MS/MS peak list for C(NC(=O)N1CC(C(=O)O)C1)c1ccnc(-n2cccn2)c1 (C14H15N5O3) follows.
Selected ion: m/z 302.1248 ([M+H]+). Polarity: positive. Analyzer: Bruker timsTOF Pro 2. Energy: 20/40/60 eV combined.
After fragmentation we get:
       m/z      Abund        ion
   102.056      0.157   C4H8NO2+
   105.044      0.021    C6H5N2+
   117.058      0.065
   130.066      0.057
   131.061      0.053
   131.074      0.060
   133.040      0.077   C7H5N2O+
   158.072      0.030    C9H8N3+
   159.080      0.098
   173.083      0.020    C9H9N4+
   175.099      0.020   C9H11N4+
   201.078      1.000  C10H9N4O+
   302.125      0.269 C14H16N5O3+
CCS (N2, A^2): 167.0
